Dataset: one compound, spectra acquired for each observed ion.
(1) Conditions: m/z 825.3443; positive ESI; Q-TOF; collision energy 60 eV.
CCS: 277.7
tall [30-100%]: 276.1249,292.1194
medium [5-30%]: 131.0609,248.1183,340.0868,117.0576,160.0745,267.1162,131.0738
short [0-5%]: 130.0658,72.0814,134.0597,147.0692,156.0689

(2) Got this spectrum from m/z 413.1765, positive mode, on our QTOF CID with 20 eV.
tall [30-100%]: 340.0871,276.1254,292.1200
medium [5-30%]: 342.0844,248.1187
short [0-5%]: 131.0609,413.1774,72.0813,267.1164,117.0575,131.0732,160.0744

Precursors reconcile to 412.1685 from 825.3443 as [2M+H]+, 412.1692 from 413.1765 as [M+H]+.
formula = C20H24N6O2S
fragments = from the [M+H]+ precursor, 340.0871 C16H14N5O2S+; 276.1254 C16H14N5+; 267.1164 C13H19N2O2S+; 72.0813 C4H10N+
smiles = CCN(CC)S(=O)(=O)c1ccc2c(c1)CCN2Cc1nnnn1-c1ccccc1
